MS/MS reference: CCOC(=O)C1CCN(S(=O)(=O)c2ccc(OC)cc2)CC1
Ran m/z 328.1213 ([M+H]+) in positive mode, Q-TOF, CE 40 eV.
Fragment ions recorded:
77.039 52
79.054 6
82.065 15
92.026 20
107.049 100
123.044 53
128.071 2
135.055 15
171.011 83
173.009 5
Ion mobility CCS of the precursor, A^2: 172.5
